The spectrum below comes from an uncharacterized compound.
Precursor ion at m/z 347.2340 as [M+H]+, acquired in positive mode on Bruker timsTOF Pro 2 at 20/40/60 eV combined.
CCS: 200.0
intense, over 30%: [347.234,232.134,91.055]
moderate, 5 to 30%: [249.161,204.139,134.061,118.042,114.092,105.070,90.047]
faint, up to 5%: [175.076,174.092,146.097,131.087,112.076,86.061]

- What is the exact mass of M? 346.2256
- Elemental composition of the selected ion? C20H31N2O3+
- List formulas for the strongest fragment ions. 249.161 C14H21N2O2+; 232.134 C14H18NO2+; 204.139 C13H18NO+; 134.061 C8H8NO+; 91.055 C7H7+
- Peak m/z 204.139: C13H18NO+
- If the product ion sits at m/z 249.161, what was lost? C6H10O
- Anything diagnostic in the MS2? 91.055 = benzyl/tropylium
- What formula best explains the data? C20H30N2O3
- In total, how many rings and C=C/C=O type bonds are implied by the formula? 7
- What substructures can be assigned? amide; secondary amine; benzene ring; morpholine
- Can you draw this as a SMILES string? CC1CN(C(=O)c2ccc(CNC3CCOCC3C)cc2)CC(C)O1
